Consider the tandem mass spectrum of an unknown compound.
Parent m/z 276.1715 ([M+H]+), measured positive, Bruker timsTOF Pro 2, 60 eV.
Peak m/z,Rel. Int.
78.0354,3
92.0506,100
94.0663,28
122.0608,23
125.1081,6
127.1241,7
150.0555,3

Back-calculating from [M+H]+, 276.1715 - 1.0073 yields a neutral mass of 275.1642 Da.
9 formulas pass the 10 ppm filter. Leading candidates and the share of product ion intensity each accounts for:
C8H21N9S +0.6 ppm, 86%
C15H21N3O2 +3.1 ppm, 100%
C8H18FN9O +8.7 ppm, 100%
Tie-break: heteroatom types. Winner C15H21N3O2 (+3.1 ppm, RDBE 7); runner-up C8H18FN9O needs more element kinds.
Fragment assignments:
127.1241 C7H15N2+, loss of C8H7NO2
125.1081 C7H13N2+, loss of C8H9NO2
122.0608 C7H8NO+, loss of C8H14N2O
94.0663 C6H8N+, loss of C9H14N2O2
92.0506 C6H6N+, loss of C9H16N2O2
Substructure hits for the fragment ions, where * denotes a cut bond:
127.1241 *N1CC2CN(C)CC2C1
125.1081 *N1CC2CN(C)CC2C1
122.0608 *Cn1cccc(C)c1=O
Final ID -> Cc1cccn(CC(=O)N2CC3CN(C)CC3C2)c1=O | C15H21N3O2
Stereoisomers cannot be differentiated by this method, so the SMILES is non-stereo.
